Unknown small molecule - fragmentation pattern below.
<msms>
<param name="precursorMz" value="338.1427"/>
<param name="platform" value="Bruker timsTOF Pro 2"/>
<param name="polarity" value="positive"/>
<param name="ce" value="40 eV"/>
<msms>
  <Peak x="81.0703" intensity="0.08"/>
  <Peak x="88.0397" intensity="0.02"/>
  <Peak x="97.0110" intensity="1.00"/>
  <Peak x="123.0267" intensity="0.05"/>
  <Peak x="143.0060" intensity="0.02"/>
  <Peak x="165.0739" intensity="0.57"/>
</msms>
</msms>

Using [M+H]+, the arithmetic 338.1427 - 1.0073 gives 337.1354 Da for M.
Elemental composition C17H23NO4S (+1.9 ppm, RDBE 7), picked from 51 formulas within 10 ppm.
Fragment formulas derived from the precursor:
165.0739 C10H13S+, loss of C7H11NO4
123.0267 C7H7S+, loss of C10H17NO4
97.0110 C5H5S+, loss of C12H19NO4
81.0703 C6H9+, loss of C11H15NO4S
Matched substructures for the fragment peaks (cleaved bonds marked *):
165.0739 *C1(c2cccs2)CCCCC1
81.0703 *C1(*)CCCCC1
Correct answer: O=C(O)CC1CN(C(=O)C2(c3cccs3)CCCCC2)CCO1 with formula C17H23NO4S
